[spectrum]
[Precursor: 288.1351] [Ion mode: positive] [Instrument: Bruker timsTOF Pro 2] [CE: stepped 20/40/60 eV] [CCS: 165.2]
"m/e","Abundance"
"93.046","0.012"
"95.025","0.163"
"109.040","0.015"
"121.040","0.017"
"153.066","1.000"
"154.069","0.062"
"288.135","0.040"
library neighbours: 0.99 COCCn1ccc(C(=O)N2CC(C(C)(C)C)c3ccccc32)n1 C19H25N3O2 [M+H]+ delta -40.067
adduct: [M+H]+
formula: C15H17N3O3
groups: amide; methoxy; benzene ring; pyrazole
smiles: COCCn1ccc(C(=O)N2CCOc3ccccc32)n1
name: 4-[1-(2-methoxyethyl)-1H-pyrazole-3-carbonyl]-3,4-dihydro-2H-1,4-benzoxazine
